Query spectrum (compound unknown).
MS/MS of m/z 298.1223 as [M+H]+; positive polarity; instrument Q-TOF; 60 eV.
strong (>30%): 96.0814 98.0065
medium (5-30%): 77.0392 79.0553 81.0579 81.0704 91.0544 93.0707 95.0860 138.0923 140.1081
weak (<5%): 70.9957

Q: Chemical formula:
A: C13H19N3O3S
Q: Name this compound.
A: 3-(1-{[(1,3-thiazol-4-yl)methyl]carbamoyl}piperidin-3-yl)propanoic acid
Q: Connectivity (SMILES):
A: O=C(O)CCC1CCCN(C(=O)NCc2cscn2)C1
